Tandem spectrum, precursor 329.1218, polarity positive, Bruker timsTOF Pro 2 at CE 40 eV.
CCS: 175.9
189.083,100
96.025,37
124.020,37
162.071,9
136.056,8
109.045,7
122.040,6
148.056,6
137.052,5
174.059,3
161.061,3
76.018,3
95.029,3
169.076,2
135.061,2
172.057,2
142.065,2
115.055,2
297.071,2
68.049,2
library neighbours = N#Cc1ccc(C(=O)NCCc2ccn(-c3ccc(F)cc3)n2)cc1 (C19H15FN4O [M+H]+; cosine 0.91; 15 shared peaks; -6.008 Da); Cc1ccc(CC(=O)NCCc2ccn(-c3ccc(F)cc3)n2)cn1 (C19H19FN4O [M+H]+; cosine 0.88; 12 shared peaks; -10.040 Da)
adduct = [M+H]+
neutral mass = 328.1136
formula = C17H14F2N4O
fragments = 174.059 C10H7FN2+; 124.020 C6H3FNO+; 109.045 C7H6F+; 96.025 C5H3FN+; 76.018 C5H2N+
diagnostic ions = 109.045 = fluorobenzyl
rdbe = 12
name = 5-fluoro-N-{2-[1-(4-fluorophenyl)-1H-pyrazol-3-yl]ethyl}pyridine-3-carboxamide
smiles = O=C(NCCc1ccn(-c2ccc(F)cc2)n1)c1cncc(F)c1
